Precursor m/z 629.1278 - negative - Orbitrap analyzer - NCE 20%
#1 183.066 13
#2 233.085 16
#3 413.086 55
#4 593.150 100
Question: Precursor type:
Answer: [M+Cl]-
Question: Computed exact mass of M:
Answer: 594.1585
Question: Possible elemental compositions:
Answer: C27H30O15 (-0.1 ppm), C21H29ClF2N8O6S (-0.6 ppm), C29H28Cl2F4N4O (+1.3 ppm), C24H27F5N4O6S (+2.1 ppm), C20H28ClFN8O10 (-2.9 ppm); 449 CHNOPSFCl formulas within 5 ppm
Question: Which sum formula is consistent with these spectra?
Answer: C27H30O15
Question: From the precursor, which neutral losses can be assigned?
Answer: ClH (hydrogen chloride) to 593.150
Question: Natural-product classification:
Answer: Shikimates and Phenylpropanoids > Flavonoids
Question: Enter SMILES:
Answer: O=c1cc(-c2ccc(O)cc2)oc2c(C3OC(CO)C(O)C(O)C3O)c(O)c(C3OC(CO)C(O)C(O)C3O)c(O)c12
Question: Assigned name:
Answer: Vicenin 2
Question: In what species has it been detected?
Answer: Passiflora incarnata, Citrus reticulata, Citrus deliciosa, Vicia faba and 81 more
